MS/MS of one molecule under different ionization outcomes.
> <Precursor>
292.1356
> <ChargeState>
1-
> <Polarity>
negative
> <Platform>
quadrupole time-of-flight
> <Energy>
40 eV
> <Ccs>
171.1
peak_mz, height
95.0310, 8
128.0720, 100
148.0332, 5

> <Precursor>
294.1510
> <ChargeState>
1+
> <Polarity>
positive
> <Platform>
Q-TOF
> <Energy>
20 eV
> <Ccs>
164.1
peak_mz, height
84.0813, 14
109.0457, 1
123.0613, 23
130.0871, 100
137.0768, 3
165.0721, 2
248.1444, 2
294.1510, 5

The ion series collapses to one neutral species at 293.1429 from 292.1356 as [M-H]-, 293.1437 from 294.1510 as [M+H]+.
Question: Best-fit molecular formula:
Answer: C16H20FNO3
Question: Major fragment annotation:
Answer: from the [M+H]+ precursor, 130.0871 C6H12NO2+, 123.0613 C8H8F+, 84.0813 C5H10N+
Question: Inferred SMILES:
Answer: CC(CC(=O)N1CCCCC1C(=O)O)c1ccccc1F
